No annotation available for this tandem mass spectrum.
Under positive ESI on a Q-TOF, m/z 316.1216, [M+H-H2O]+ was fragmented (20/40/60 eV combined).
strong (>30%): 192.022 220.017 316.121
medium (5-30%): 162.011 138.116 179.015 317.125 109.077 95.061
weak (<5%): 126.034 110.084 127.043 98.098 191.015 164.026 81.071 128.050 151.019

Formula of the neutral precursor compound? C17H20ClN3O2
Proposed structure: c1(Cl)ccc(OCC(=O)NC2(CN)CCCC2)c2ncccc12
Which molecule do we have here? N-[1-(aminomethyl)cyclopentyl]-2-[(5-chloroquinolin-8-yl)oxy]acetamide
